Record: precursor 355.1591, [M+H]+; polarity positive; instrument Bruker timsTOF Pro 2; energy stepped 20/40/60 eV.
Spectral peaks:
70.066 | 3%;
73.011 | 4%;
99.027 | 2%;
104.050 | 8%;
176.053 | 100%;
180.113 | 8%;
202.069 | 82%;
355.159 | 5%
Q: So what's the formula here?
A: C19H22N4OS
Q: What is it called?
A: [(3-cyclopropyl-1,2,4-oxadiazol-5-yl)methyl](methyl)[1-(4-methyl-2-phenyl-1,3-thiazol-5-yl)ethyl]amine
Q: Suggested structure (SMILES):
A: Cc1nc(-c2ccccc2)sc1C(C)N(C)Cc1nc(C2CC2)no1
